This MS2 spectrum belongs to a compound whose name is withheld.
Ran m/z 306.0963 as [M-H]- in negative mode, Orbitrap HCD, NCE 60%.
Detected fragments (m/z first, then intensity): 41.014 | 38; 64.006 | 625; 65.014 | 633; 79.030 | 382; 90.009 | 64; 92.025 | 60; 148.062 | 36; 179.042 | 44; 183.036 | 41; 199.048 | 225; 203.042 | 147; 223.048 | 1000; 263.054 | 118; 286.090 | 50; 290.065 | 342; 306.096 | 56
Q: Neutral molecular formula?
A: C14H12F3N5
Q: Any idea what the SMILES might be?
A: Cn1ncc2c(Nc3cccc(CC(F)(F)F)c3)ncnc21
